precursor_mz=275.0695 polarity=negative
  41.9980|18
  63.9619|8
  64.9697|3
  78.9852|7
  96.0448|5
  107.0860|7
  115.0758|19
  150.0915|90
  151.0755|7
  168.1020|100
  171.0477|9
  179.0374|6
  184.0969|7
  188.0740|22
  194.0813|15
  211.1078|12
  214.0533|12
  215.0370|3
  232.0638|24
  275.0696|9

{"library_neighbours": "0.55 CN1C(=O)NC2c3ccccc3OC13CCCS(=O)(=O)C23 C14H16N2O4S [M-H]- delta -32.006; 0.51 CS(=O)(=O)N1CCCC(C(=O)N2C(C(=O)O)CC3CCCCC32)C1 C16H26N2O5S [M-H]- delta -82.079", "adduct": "[M-H]-", "formula": "C10H16N2O5S", "class": "Organoheterocyclic compounds > Biotin and derivatives", "smiles": "O=C(O)CCCCC1C2NC(=O)NC2CS1(=O)=O", "name": "Biotin sulfone", "instrument": "Orbitrap ID-X", "collision_energy": "NCE 30%"}
